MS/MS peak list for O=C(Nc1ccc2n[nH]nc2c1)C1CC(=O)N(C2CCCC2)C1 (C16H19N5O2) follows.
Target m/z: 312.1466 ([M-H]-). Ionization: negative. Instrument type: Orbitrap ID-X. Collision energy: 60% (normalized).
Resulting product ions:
strong (>30%): 131.025 132.044 104.038 133.052 105.046 64.019
medium (5-30%): 312.148 41.998 98.025 184.016 219.114 88.019
